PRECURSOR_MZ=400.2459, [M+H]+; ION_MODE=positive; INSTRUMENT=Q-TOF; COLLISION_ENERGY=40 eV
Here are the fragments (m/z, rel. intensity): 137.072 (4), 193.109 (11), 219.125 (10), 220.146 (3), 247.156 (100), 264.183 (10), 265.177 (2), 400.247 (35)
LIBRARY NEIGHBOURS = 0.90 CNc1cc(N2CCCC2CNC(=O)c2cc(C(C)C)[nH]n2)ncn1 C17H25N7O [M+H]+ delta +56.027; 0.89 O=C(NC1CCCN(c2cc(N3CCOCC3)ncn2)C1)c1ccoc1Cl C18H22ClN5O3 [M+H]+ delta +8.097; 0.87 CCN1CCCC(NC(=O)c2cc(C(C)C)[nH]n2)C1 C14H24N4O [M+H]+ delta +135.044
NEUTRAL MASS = 399.2383
CANDIDATE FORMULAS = C20H29N7O2 (+0.9 ppm), C20H34FN3O2S (+7.6 ppm), C21H34FNO5 (-8.7 ppm); 48 CHNOPSFCl formulas within 10 ppm
FORMULA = C20H29N7O2
PRECURSOR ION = C20H30N7O2+
FRAGMENTS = 264.183 C13H22N5O+; 247.156 C13H19N4O+; 219.125 C11H15N4O+; 193.109 C9H13N4O+; 137.072 C7H9N2O+
SMILES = CC(C)c1cc(C(=O)NC2CCCN(c3cc(N4CCOCC4)ncn3)C2)n[nH]1
NAME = N-{1-[6-(morpholin-4-yl)pyrimidin-4-yl]piperidin-3-yl}-5-(propan-2-yl)-1H-pyrazole-3-carboxamide
